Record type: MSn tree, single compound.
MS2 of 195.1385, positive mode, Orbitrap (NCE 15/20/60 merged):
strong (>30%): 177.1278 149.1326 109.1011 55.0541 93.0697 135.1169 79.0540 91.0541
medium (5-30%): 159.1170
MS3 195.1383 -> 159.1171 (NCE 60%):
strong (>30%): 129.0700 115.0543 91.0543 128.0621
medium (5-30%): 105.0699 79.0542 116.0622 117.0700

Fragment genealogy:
C12H19O2+ -(H4O2)-> C12H15+
ADDUCT: [M+H-H2O]+
FORMULA: C12H20O3
CLASS: Dihydrofurans / Furanones
SMILES: CC(C)(O)CCCCCC1C=CC(=O)O1
NAME: 5-(6-Methyl-6-hydroxyheptyl)furan-2(5H)-one
MAIN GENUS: Streptomyces
